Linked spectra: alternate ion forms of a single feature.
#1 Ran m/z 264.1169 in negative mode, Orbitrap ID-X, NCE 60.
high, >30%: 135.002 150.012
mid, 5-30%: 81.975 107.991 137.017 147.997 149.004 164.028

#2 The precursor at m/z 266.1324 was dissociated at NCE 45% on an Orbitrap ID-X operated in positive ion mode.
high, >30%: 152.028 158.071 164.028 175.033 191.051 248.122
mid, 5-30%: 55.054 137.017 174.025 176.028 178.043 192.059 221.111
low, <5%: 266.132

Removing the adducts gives 265.1242 from 264.1169 as [M-H]-; 265.1251 from 266.1324 as [M+H]+.
FORMULA	C13H19N3OS
FRAGMENTS	from the [M+H]+ precursor, 248.122 C13H18N3S+, 191.051 C9H9N3S+, 175.033 C9H7N2S+, 164.028 C7H6N3S+, 152.028 C6H6N3S+
SMILES	CC(C)(C)CC(O)CNc1ncnc2ccsc12
